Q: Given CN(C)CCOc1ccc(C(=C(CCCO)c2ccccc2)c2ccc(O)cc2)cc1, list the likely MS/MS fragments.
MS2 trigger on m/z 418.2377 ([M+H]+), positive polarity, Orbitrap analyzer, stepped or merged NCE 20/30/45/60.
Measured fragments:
42.034:2 (C2H4N+)
44.049:10 (C2H6N+)
57.057:2 (C3H7N+)
70.065:8 (C4H8N+)
72.081:100 (C4H10N+)
418.239:16 (C27H32NO3+)
